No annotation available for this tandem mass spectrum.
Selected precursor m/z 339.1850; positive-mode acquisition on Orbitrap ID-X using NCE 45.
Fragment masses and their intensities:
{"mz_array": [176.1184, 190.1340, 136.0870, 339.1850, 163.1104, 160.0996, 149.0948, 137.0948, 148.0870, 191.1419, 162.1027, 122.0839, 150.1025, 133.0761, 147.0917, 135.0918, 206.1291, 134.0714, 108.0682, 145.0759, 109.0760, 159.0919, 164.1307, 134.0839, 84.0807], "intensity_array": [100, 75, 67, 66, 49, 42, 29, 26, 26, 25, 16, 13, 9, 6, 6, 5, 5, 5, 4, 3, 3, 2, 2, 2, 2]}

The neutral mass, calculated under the [M+H]+ assumption, is 339.1850 - 1.0073 = 338.1777 Da.
18 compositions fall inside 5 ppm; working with C16H26N4O2S (+0.2 ppm; RDBE 6).
Assigned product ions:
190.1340 C11H16N3+, loss of C5H11NO2S
176.1184 C10H14N3+, loss of C6H13NO2S
163.1104 C9H13N3+, loss of C7H14NO2S
160.0996 C10H12N2+, loss of C6H15N2O2S
136.0870 C7H10N3+, loss of C9H17NO2S
Substructures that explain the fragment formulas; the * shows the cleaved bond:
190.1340 *C1CCN(c2ncnc(C)c2C)CC1
The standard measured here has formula C16H26N4O2S and structure N1(c2ncnc(C)c2C)CCC(S(=O)(=O)N2CCCCC2)CC1.
